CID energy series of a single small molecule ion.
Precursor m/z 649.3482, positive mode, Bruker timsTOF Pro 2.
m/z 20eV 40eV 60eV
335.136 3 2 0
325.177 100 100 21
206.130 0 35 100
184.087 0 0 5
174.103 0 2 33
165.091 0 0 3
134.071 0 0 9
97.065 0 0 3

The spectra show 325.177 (C17H21N6O+) as the strongest signal at low energy, with 206.130 (C11H16N3O+) taking its place at high energy.
Q: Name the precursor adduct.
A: [2M+H]+
Q: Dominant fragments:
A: 325.177 C17H21N6O+; 206.130 C11H16N3O+; 174.103 C10H12N3+
Q: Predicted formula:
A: C17H20N6O
Q: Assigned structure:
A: C1C(OC)CC(CNc2ccc(C#N)nc2)N1c1cc(C)ncn1
